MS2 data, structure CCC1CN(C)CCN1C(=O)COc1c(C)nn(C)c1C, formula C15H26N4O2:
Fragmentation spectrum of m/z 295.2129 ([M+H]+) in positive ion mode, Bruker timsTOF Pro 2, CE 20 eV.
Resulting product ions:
98.0605	303	C5H8NO+
98.0970	73	C6H12N+
123.0924	104	C7H11N2+
125.0715	182	C6H9N2O+
126.1159	38	C7H14N2+
127.1235	83	C7H15N2+
129.1393	325	C7H17N2+
139.0873	48	C7H11N2O+
155.1186	22	C8H15N2O+
167.0822	132	C8H11N2O2+
226.1930	25	C12H24N3O+
277.2033	85	C15H25N4O+
295.2137	999	C15H27N4O2+
